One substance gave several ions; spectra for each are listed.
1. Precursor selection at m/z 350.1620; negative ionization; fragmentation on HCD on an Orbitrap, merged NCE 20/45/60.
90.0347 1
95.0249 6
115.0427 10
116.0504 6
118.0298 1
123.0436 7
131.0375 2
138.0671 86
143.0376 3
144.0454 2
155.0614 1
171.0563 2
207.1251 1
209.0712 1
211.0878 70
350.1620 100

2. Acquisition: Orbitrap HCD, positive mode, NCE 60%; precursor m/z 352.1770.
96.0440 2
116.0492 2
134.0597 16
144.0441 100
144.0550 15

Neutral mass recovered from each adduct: 351.1693 from 350.1620 as [M-H]-; 351.1697 from 352.1770 as [M+H]+.
{"formula": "C19H21N5O2", "fragments": "from the [M+H]+ precursor, 144.0550 C8H6N3+; 144.0441 C9H6NO+; 134.0597 C8H8NO+", "smiles": "C1C(Oc2cncc(N(C)C)n2)CCN1C(=O)c1ccc2[nH]ccc2c1"}
